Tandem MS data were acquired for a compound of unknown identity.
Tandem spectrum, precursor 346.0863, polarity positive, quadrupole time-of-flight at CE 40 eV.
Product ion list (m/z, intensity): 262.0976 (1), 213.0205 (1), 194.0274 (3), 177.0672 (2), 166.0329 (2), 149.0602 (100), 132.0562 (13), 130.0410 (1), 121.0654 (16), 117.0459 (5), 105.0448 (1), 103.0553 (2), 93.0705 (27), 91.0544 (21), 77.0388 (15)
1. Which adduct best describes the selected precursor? [M+H]+
2. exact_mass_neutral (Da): 345.0783
3. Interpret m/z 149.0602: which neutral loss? C7H7N3O2S
4. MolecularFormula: C16H15N3O4S
5. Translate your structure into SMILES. Cc1cc(S(=O)(=O)NCc2ccc(C#N)cn2)cc(C(=O)O)c1C
